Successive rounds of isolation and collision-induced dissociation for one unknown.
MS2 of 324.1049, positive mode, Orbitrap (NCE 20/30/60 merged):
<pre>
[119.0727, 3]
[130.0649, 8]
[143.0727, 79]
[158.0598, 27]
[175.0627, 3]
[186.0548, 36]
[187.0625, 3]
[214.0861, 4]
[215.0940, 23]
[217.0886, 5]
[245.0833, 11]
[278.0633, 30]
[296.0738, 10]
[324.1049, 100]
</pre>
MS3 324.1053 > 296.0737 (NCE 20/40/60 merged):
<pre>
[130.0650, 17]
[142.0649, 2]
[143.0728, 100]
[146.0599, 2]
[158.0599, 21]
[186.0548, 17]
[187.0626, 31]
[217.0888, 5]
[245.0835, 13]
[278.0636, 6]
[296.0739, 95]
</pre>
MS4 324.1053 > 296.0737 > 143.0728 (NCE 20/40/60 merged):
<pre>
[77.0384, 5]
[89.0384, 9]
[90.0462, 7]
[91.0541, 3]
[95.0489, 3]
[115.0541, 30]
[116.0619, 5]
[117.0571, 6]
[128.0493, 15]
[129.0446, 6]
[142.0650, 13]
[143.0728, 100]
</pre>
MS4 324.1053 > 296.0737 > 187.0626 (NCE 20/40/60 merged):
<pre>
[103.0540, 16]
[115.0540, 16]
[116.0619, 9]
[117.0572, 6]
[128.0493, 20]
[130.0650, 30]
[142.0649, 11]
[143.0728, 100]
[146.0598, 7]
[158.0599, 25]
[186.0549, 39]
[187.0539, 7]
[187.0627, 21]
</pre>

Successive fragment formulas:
C19H18NO2S+ -(C2H4)-> C17H14NO2S+ -(C7H5O2S)-> C10H9N+
C19H18NO2S+ -(C2H4)-> C17H14NO2S+ -(C6H5S)-> C11H9NO2+
Question: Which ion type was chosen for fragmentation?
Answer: [M+H]+
Question: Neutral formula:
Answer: C19H17NO2S
Question: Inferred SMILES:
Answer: c1ccc2cc(C(=O)OCC)c(CSc3ccccc3)nc2c1
